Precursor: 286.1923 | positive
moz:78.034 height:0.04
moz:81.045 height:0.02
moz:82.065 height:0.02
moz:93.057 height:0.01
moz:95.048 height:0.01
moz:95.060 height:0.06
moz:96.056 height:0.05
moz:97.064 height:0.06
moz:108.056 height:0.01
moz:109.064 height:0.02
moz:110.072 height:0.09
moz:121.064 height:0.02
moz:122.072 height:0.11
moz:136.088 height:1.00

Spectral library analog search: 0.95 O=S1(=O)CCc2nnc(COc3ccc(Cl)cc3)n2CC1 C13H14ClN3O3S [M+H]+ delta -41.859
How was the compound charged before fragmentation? [M+H]+
Computed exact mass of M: 285.1841
Candidate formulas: C14H24FN3O2 (-0.8 ppm), C17H23N3O (+3.2 ppm), C16H28ClNO (-3.2 ppm), C11H25F2N3O3 (-4.8 ppm), C10H20FN9 (+8.6 ppm); 11 CHNOPSFCl formulas within 10 ppm
Formula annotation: C17H23N3O
Key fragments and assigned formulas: 136.088 C7H10N3+, 122.072 C6H8N3+, 110.072 C5H8N3+, 96.056 C4H6N3+
Propose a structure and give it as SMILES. Cc1ccc(C(C)C)c(OCc2nnc3n2CCCC3)c1
Which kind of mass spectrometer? Bruker timsTOF Pro 2
Energy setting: 60 eV
CCS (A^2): 176.2
